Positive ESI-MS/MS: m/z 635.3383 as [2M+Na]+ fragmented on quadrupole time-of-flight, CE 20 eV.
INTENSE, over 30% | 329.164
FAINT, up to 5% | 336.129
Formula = C17H23FN2O2
